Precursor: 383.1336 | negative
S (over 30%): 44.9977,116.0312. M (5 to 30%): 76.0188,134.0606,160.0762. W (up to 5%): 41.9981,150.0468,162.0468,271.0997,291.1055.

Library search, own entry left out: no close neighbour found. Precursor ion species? [M+HCOO]-. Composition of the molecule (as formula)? C16H17F3N4O. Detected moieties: amide; benzene ring; trifluoromethyl. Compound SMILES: Cc1cccc(C(=O)NCc2nnc3n2CCC(C(F)(F)F)C3)c1. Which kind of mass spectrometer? Orbitrap ID-X. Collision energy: NCE 60.
